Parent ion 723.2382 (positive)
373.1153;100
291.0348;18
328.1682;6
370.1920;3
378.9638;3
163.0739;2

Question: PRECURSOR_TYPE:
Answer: [2M+Na]+
Question: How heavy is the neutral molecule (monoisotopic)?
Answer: 350.1258
Question: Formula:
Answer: C15H19ClN6O2
Question: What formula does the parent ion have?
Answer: C30H38Cl2N12NaO4+
Question: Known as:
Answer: 5-chloro-6-(cyclohexyloxy)-N-[(1-methyl-1H-1,2,3,4-tetrazol-5-yl)methyl]pyridine-3-carboxamide
Question: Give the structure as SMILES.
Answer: Cn1nnnc1CNC(=O)c1cnc(OC2CCCCC2)c(Cl)c1
Question: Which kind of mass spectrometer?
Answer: Bruker timsTOF Pro 2
Question: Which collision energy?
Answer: 40 eV
Question: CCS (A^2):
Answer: 265.5
